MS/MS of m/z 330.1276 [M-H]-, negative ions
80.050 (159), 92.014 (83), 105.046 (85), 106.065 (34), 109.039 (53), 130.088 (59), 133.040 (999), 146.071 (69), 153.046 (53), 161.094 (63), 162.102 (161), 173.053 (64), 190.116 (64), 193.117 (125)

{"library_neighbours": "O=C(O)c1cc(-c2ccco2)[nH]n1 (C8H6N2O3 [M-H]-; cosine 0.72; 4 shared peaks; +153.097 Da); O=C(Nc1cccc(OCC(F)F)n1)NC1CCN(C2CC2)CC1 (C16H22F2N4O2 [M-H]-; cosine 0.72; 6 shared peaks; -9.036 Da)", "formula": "C14H19F2N3O4", "fragments": "162.102 C9H12N3-; 133.040 C7H5N2O-; 80.050 C5H6N-", "smiles": "O=C(Nc1cccc(OCC(F)F)n1)N1CC(CO)CC1CO", "instrument": "Bruker timsTOF Pro 2", "collision_energy": "40 eV", "ccs": "183.9"}
